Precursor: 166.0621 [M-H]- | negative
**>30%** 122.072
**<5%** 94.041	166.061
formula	C7H9N3O2
precursor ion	C7H8N3O2-
fragments	122.072 C6H8N3-
smiles	CCNc1cncc(C(=O)O)n1
instrument	Orbitrap ID-X
collision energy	NCE 20
